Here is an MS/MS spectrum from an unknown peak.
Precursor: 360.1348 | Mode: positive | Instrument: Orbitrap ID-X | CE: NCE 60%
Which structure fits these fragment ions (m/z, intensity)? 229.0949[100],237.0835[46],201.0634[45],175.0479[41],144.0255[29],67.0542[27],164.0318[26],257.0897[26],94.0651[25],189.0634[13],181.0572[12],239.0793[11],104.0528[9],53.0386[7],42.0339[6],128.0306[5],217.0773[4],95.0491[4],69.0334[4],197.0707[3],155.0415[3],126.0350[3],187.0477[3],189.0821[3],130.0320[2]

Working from [M+H]+: M = 360.1348 - 1.0073 = 359.1275 Da.
A 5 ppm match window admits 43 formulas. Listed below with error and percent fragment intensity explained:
C16H20F3N3OS -1.1 ppm, 99%
C11H26N3O6PS -1.3 ppm, 78%
C17H21F3NO2P +3.7 ppm, 96%
C11H23F2N5O2S2 +3.9 ppm, 81%
m/z 104.0528 fits C4H10NS+ from C16H20F3N3OS but has no sub-formula in C17H21F3NO2P.
Final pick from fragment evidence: C16H20F3N3OS, at -1.1 ppm, RDBE 7.
Explaining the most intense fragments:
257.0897 C12H12F3N2O+, loss of C4H9NS
237.0835 C12H11F2N2O+, loss of C4H10FNS
229.0949 C11H12F3N2+, loss of C5H9NOS
201.0634 C9H8F3N2+, loss of C7H13NOS
189.0634 C8H8F3N2+, loss of C8H13NOS
181.0572 C9H7F2N2+, loss of C7H14FNOS
175.0479 C7H6F3N2+, loss of C9H15NOS
94.0651 C6H8N+, loss of C10H13F3N2OS
67.0542 C5H7+, loss of C11H14F3N3OS
Proposed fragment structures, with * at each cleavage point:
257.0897 *C(=O)C1CCCN(c2ncccc2C(F)(F)F)C1
229.0949 *C1CCCN(c2ncccc2C(F)(F)F)C1
Assigned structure c1ccnc(N2CCCC(C(=O)N3CCSCC3)C2)c1C(F)(F)F; molecular formula C16H20F3N3OS.
